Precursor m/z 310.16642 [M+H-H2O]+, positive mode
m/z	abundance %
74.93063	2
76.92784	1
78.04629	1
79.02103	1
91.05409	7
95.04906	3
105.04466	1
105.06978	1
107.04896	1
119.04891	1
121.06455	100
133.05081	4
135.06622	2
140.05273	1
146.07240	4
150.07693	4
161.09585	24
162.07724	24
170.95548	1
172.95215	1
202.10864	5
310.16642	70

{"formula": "C17H21N5O2", "precursor_ion": "C17H20N5O+", "groups": "alcohol, methoxy, benzene ring, imidazole, pyrimidine", "smiles": "COc1ccc(CC(C)(O)CNc2ncnc3c2ncn3C)cc1", "instrument": "Orbitrap ID-X", "collision_energy": "NCE 20/30/60 merged"}
